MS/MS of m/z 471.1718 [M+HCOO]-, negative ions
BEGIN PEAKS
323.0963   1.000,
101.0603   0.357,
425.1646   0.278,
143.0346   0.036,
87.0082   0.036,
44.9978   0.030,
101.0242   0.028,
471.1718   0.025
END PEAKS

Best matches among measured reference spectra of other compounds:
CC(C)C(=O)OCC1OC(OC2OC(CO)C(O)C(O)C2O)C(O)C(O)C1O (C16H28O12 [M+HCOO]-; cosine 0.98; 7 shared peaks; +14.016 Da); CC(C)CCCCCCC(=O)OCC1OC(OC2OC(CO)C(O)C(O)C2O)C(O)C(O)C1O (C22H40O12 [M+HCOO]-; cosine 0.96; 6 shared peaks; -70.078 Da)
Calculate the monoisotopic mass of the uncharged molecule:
426.1737
Identify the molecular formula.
C17H30O12
What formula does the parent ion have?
C18H31O14-
What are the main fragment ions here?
425.1646 C17H29O12-, 323.0963 C12H19O10-, 101.0603 C5H9O2-
Which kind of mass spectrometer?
Orbitrap ID-X
CE:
NCE 20%
